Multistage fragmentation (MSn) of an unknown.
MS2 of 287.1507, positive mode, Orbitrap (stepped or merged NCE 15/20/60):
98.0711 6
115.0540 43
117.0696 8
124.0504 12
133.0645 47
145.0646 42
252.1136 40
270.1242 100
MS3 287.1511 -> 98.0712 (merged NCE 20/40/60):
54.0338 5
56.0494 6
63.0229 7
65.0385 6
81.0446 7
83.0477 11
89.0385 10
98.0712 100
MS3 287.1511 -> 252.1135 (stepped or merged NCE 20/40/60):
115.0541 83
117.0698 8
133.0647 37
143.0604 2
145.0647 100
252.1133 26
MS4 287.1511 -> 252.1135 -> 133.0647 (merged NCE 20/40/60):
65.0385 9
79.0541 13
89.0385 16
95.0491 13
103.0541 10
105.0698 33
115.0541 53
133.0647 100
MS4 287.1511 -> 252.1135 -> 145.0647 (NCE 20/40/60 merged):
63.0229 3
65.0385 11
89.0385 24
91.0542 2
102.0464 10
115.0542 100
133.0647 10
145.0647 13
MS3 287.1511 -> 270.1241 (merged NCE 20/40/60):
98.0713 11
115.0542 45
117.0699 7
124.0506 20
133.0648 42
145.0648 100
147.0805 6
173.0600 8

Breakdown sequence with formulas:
C15H19N4O2+ -(C11H11NO2)-> C4H8N3+
C15H19N4O2+ -(H5NO)-> C15H14N3O+ -(C6H5N3)-> C9H9O+
C15H19N4O2+ -(H5NO)-> C15H14N3O+ -(C5H5N3)-> C10H9O+
C15H19N4O2+ -(H3N)-> C15H16N3O2+
1. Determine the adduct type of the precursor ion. [M+H]+
2. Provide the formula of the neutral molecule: C15H18N4O2
3. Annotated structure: COc1cccc2c1CCC2(N)C(=O)Nc1ccn(C)n1
